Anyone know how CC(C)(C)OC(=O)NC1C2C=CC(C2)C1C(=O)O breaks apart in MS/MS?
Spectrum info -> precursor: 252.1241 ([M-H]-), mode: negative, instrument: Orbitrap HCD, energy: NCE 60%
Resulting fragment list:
peak(41.9980, 0.98); peak(57.0340, 0.03); peak(68.0136, 0.20); peak(73.0653, 0.02); peak(112.0033, 1.00)
